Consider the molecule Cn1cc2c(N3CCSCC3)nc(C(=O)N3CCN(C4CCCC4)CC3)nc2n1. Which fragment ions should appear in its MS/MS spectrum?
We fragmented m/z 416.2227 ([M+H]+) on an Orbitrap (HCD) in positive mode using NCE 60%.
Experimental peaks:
• 70.0651=0.044 C4H8N+
• 139.1229=0.042 C8H15N2+
• 236.0967=0.059 C10H14N5S+
• 252.0914=1.000
• 261.0917=0.117 C11H13N6S+
• 301.1232=0.080 C14H17N6S+
• 305.1180=0.682 C13H17N6OS+
• 330.1494=0.131 C15H20N7S+
